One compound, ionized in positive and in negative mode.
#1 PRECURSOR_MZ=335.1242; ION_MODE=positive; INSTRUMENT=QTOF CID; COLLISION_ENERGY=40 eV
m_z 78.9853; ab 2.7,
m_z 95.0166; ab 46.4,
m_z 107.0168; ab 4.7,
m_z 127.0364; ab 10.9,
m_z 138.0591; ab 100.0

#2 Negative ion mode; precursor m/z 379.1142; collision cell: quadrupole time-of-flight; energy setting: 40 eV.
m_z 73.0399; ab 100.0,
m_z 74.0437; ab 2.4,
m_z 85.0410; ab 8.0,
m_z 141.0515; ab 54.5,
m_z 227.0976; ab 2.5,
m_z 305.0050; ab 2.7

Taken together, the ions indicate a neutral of 334.1169 from 335.1242 as [M+H]+; 334.1160 from 379.1142 as [M+HCOO]-.
formula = C14H20F2N2O3S
fragments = from the [M+H]+ precursor, 138.0591 C4H12NO2S+, 127.0364 C7H5F2+, 107.0168 C3H7O2S+, 95.0166 C2H7O2S+
smiles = CC(CNC(=O)N(C)CCS(C)(=O)=O)c1ccc(F)c(F)c1
